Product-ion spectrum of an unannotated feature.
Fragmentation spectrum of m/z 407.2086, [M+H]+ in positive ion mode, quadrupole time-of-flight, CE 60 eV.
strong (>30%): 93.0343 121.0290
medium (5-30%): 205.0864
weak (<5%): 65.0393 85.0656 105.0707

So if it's [M+H]+, the molecule itself is 407.2086 - 1.0073 = 406.2013 Da.
Only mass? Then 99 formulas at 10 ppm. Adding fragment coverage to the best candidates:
C10H25F3N10O4 +0.2 ppm, 100%
C17H32Cl2N6O -0.3 ppm, 100%
C23H26N4O3 +2.1 ppm, 100%
Rather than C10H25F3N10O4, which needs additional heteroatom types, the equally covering C23H26N4O3 is selected (+2.1 ppm, RDBE 13).
Assigned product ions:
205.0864 C12H13O3+, loss of C11H14N4
121.0290 C7H5O2+, loss of C16H22N4O
93.0343 C6H5O+, loss of C17H22N4O2
85.0656 C5H9O+, loss of C18H18N4O2
65.0393 C5H5+, loss of C18H22N4O3
Cleaved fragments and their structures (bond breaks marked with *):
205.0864 *C(=O)c1cccc(OCC2CCCO2)c1
121.0290 *Oc1cccc(C(*)=O)c1
93.0343 *Oc1cccc(*)c1
85.0656 *CC1CCCO1
It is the C23H26N4O3 compound drawn as C1(c2nnc3ccccn23)CCN(C(=O)c2cccc(OCC3CCCO3)c2)CC1.
